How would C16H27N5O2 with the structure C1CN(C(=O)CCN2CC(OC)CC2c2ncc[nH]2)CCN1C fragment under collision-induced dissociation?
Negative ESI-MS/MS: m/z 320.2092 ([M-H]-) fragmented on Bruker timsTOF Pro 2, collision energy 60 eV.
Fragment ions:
#,m/z,Int.,assignment
1,81.045,4,C4H5N2-
2,92.025,100,C4H2N3-
3,93.033,4,C6H5O-
4,94.041,4,C4H4N3-
5,107.061,55,C6H7N2-
6,108.056,10,C5H6N3-
7,132.057,79,C7H6N3-
8,134.073,76,C7H8N3-
9,166.099,22,C8H12N3O-
